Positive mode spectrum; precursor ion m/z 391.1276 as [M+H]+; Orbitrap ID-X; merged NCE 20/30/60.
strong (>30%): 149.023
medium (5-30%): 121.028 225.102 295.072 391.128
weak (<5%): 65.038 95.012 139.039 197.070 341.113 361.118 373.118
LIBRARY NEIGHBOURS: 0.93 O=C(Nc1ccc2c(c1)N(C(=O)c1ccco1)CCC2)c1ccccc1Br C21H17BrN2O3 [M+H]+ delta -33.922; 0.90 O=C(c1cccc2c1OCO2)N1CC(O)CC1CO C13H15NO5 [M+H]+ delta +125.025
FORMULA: C22H18N2O5
SMILES: O=C(Nc1ccc2c(c1)N(C(=O)c1ccco1)CCC2)c1ccc2c(c1)OCO2
